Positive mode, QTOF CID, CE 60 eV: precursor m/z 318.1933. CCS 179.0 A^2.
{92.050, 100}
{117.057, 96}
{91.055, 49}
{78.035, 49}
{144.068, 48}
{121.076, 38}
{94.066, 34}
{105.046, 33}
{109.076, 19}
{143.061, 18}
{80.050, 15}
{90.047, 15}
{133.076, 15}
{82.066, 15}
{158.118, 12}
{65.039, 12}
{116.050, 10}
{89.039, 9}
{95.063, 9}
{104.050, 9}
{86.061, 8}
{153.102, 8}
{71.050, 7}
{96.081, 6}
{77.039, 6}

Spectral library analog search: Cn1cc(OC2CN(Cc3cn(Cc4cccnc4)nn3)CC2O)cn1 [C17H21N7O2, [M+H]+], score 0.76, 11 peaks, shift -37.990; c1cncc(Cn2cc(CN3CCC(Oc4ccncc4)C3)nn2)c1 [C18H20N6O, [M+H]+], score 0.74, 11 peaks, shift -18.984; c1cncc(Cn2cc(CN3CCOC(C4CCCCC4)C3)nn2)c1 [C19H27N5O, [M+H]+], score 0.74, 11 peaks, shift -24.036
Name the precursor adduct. [M+H]+
If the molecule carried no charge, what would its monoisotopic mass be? 317.1852
Which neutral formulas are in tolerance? C11H26F3N5S (-0.2 ppm), C13H24FN5O3 (-0.9 ppm), C16H23N5O2 (+2.7 ppm), C11H24ClN9 (+5.4 ppm), C13H24F5N3 (-9.5 ppm); 15 CHNOPSFCl formulas within 10 ppm
Which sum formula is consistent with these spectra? C16H23N5O2
Fragment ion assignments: 158.118 C8H16NO2+; 94.066 C6H8N+; 92.050 C6H6N+; 86.061 C4H8NO+; 82.066 C5H8N+; 80.050 C5H6N+; 78.035 C5H4N+; 65.039 C5H5+
Predicted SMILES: COCC1CC(OC)CN1Cc1cn(Cc2cccnc2)nn1
